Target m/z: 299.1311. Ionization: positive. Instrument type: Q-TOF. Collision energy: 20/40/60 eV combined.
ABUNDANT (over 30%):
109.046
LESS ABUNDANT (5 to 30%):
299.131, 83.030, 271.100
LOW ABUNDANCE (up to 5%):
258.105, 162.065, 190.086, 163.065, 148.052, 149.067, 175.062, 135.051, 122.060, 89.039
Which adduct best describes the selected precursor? [M+H]+. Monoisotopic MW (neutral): 298.1230. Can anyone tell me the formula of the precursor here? C16H16FN4O+. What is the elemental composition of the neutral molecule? C16H15FN4O. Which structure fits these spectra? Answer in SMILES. Cc1noc2ncnc(N(Cc3ccccc3F)C3CC3)c12.
